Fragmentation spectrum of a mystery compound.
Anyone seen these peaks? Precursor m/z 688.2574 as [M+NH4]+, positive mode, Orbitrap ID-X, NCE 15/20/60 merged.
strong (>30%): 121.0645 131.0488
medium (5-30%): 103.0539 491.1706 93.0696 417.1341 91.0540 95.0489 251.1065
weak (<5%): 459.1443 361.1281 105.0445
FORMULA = C34H38O14
SMILES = COC(=O)C1=COC(OC2OC(CO)C(O)C(O)C2O)C(=CCOC(=O)C=Cc2ccccc2)C1CC(=O)OCCc1ccc(O)cc1
